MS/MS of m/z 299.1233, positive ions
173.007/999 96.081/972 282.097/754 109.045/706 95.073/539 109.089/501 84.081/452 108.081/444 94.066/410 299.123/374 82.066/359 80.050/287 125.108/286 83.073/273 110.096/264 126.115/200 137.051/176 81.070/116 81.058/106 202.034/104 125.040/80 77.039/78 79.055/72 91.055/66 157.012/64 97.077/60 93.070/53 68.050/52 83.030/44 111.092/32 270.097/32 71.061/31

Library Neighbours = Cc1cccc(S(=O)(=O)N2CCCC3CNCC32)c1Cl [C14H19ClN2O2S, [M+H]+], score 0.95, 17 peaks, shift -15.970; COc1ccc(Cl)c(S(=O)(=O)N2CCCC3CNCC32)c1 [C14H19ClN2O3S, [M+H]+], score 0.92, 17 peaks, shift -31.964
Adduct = [M+H]+
Neutral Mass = 298.1151
Formula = C14H19FN2O2S
Fragments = 282.097 C14H17FNO2S+, 173.007 C7H6FO2S+, 109.089 C7H11N+, 109.045 C7H6F+, 108.081 C7H10N+, 96.081 C6H10N+, 95.073 C6H9N+, 84.081 C5H10N+
Diagnostic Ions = 109.045 = fluorobenzyl, 84.081 = tetrahydropyridinium (piperidine type)
Smiles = Cc1ccc(F)c(S(=O)(=O)N2CCCC3CNCC32)c1
Instrument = Bruker timsTOF Pro 2
Collision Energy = 40 eV
Ccs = 164.4
